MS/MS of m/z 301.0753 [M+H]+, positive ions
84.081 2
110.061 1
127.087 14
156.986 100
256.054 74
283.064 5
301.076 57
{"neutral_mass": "300.0677", "formula": "C13H14ClFN2O3", "fragments": "283.064 C13H13ClFN2O2+, 256.054 C12H12ClFNO2+, 156.986 C7H3ClFO+, 127.087 C6H11N2O+", "neutral_losses": "H2O (water) to 283.064; CH3NO (formamide (or NH3 + CO)) to 256.054", "groups": "amide; alcohol; benzene ring; piperidine; aryl fluoride; aryl chloride", "smiles": "NC(=O)C1(O)CCCN(C(=O)c2ccc(F)cc2Cl)C1", "instrument": "Bruker timsTOF Pro 2", "collision_energy": "20 eV", "ccs": "159.3"}
